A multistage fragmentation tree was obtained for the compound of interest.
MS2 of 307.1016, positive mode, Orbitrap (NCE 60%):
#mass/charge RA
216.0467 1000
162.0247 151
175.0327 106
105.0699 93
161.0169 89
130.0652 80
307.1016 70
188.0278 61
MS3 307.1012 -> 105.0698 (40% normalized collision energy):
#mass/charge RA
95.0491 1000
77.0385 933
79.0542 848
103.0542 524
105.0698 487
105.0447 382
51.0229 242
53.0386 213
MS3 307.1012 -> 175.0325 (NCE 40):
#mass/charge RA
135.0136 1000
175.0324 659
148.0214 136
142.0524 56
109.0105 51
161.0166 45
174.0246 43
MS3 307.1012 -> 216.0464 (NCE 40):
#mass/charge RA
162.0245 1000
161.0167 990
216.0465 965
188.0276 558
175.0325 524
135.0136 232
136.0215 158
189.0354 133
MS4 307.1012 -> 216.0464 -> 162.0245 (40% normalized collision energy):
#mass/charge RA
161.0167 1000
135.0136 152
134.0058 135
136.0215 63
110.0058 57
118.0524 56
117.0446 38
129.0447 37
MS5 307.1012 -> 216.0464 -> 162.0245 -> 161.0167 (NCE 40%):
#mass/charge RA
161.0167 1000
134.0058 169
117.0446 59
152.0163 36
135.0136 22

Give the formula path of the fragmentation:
C17H15N4S+ -(C9H6N4S)-> C8H9+
C17H15N4S+ -(C7H7)-> C10H8N4S+ -(C2H2N2)-> C8H6N2S+ -(H)-> C8H5N2S+
By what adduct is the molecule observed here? [M+H]+
Suggest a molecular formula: C17H14N4S
Best-matching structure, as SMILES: c1ccc(CCc2nc3nccc(-c4ccsc4)n3n2)cc1
Compound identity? EiM08-30574
